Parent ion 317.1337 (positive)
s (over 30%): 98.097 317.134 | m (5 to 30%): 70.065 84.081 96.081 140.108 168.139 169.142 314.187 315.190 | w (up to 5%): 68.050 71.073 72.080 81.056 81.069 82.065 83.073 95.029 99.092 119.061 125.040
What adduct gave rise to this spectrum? [M+H]+
Candidate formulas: C14H21FN2O3S (+2.3 ppm), C14H16N6O3 (-6.2 ppm), C14H21F5S (-6.3 ppm), C11H17FN6O4 (-9.8 ppm); 51 CHNOPSFCl formulas within 10 ppm
What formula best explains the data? C14H21FN2O3S
Annotated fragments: 98.097 C6H12N+; 96.081 C6H10N+; 84.081 C5H10N+; 70.065 C4H8N+
Precursor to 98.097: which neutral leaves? C8H10FNO3S
Diagnostic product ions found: 84.081 = tetrahydropyridinium (piperidine type)
What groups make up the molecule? methoxy; tertiary amine; sulfonamide; benzene ring; piperidine; aryl fluoride
Structure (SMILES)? O=S(=O)(c1ccc(F)c(OC)c1)N(C)C1CCCN(C)C1
Which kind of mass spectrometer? Bruker timsTOF Pro 2
Which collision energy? stepped 20/40/60 eV
CCS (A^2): 177.0
